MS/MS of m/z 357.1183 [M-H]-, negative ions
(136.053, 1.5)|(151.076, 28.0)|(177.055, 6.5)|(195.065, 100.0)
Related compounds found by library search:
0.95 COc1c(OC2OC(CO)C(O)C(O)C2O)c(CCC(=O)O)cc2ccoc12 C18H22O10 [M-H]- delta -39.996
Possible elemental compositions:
C13H14N10O3 (+1.5 ppm), C16H22O9 (-2.3 ppm), C11H24FN4O4PS (+4.4 ppm); 46 CHNOPSFCl formulas within 5 ppm
Give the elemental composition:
C16H22O9
Likely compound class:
Organic oxygen compounds > Organooxygen compounds > Carbohydrates and carbohydrate conjugates
Give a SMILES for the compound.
COc1ccc(CCC(=O)O)c(OC2OC(CO)C(O)C(O)C2O)c1
Instrument:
Orbitrap ID-X
Collision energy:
NCE 30%
